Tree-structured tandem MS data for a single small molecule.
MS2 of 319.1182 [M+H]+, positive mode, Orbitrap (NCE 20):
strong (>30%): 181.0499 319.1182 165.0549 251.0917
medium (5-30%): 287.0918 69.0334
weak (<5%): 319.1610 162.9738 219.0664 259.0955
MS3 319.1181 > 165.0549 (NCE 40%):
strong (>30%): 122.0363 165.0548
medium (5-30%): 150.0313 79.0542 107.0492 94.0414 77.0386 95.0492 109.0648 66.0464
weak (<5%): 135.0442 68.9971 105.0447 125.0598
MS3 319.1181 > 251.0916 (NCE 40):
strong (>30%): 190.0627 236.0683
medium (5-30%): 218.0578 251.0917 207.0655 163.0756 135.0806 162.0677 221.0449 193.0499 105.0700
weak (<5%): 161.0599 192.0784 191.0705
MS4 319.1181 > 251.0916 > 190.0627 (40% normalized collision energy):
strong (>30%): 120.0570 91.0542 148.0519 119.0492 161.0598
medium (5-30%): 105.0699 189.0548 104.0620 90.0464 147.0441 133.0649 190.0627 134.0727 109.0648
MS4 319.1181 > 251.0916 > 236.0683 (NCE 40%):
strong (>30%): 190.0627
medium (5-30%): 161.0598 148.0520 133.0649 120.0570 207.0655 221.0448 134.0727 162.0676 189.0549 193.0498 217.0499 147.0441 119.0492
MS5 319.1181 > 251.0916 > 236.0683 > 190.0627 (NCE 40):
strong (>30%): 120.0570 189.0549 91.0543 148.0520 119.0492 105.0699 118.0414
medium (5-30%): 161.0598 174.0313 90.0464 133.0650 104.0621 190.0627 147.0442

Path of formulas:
C17H19O6+ -(C8H10O3)-> C9H9O3+
C17H19O6+ -(C4H4O)-> C13H15O5+ -(C2H5O2)-> C11H10O3+
C17H19O6+ -(C4H4O)-> C13H15O5+ -(CH3)-> C12H12O5+ -(CH2O2)-> C11H10O3+
FORMULA	C17H18O6
NP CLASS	Polyketides; Aromatic polyketides
SMILES	c12cc(OC)cc(OC)c1C(=O)C1(O2)C(OC)=CC(=O)CC1C
NAME	Dechlorogriseofulvin
MAIN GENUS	Penicillium
